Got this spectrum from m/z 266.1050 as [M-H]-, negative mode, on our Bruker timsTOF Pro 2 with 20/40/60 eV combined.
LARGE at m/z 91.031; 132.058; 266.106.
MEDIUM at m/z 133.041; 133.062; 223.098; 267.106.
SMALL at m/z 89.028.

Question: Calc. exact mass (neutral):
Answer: 267.1120
Question: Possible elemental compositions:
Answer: C14H13N5O (+1.0 ppm), C14H21NS2 (+2.8 ppm), C10H21NO5S (-6.6 ppm); 16 CHNOPSFCl formulas within 10 ppm
Question: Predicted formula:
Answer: C14H13N5O
Question: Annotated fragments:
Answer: 133.041 C7H5N2O-; 132.058 C7H6N3-; 91.031 C5H3N2-
Question: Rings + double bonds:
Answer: 11
Question: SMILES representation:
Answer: Cc1ccnc(NC(=O)c2ccc3nnc(C)n3c2)c1
